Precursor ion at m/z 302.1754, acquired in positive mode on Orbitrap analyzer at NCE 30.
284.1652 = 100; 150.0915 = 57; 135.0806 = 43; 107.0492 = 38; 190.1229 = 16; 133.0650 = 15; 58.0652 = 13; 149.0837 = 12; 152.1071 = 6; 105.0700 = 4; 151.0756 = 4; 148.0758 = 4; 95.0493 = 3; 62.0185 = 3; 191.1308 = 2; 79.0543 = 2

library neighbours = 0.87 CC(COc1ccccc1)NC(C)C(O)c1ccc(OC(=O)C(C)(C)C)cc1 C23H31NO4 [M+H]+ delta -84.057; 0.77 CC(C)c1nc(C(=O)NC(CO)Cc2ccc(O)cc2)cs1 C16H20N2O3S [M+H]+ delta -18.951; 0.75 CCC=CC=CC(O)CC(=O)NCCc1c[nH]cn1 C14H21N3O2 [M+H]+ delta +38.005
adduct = [M+H]+
formula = C18H23NO3
neutral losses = H2O (water) to 284.1652
class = Phenylpropanes
smiles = CC(COc1ccccc1)NC(C)C(O)c1ccc(O)cc1
name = isoxsuprine
